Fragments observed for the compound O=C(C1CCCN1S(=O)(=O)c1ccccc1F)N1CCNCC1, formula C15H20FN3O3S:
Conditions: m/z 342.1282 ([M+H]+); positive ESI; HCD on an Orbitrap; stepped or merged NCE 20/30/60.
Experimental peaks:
>30%: m/z 228.0491,158.9912,123.0354,342.1284
5-30%: m/z 113.0398,111.0242,93.0335,121.0397
